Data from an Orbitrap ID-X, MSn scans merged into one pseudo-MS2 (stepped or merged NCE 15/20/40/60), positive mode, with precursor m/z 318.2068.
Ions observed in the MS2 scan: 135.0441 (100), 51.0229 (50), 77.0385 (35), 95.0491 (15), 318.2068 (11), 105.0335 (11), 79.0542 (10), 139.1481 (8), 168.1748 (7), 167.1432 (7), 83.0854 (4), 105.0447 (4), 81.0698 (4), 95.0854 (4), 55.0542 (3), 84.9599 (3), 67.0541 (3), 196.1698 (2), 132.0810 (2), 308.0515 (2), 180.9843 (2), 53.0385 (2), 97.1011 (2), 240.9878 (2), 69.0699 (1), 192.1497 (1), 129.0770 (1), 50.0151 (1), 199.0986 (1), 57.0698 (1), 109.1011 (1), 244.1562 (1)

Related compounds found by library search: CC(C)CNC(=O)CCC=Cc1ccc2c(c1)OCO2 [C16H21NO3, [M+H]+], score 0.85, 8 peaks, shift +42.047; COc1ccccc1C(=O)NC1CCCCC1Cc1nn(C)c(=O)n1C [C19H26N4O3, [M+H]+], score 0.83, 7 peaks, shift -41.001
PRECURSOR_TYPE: [M+H]+
Provide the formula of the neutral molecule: C19H27NO3
Which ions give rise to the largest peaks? 135.0441 C8H7O2+; 105.0335 C7H5O+; 95.0491 C6H7O+; 77.0385 C6H5+; 51.0229 C4H3+
Key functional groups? amide, benzene ring
Translate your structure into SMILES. O1COc2ccc(CNC(=O)C3CCC(CCCC)CC3)cc21
